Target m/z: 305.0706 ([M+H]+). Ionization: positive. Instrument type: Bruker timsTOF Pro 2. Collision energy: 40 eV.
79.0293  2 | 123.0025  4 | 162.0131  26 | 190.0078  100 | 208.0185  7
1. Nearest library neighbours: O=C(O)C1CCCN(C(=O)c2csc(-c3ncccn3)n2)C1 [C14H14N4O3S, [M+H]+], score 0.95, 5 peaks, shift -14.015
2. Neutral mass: 304.0630
3. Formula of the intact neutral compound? C13H12N4O3S
4. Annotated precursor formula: C13H13N4O3S+
5. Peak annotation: 190.0078 C8H4N3OS+, 162.0131 C7H4N3S+, 123.0025 C5H3N2S+
6. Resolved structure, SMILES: O=C(O)C1CCCN1C(=O)c1csc(-c2ncccn2)n1
